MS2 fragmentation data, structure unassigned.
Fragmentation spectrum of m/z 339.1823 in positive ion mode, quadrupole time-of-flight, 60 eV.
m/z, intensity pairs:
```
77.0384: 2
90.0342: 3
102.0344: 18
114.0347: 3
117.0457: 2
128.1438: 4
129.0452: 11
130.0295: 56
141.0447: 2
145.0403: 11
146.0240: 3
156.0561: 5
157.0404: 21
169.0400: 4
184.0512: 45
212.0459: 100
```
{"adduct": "[M+H]+", "neutral_mass": "338.1743", "precursor_ion": "C19H23N4O2+", "fragments": "212.0459 C11H6N3O2+, 184.0512 C10H6N3O+, 169.0400 C10H5N2O+, 156.0561 C9H6N3+, 128.1438 C8H18N+", "diagnostic_ions": "77.0384 = phenyl", "formula": "C19H22N4O2", "rdbe": "11", "groups": "amide, benzene ring, pyrazole, pyrimidine", "smiles": "CC1(C)CCCN(C(=O)c2c[nH]n3c2nc(=O)c2ccccc23)CC1", "name": "3-(4,4-dimethylazepane-1-carbonyl)-1H,5H-pyrazolo[1,5-a]quinazolin-5-one"}
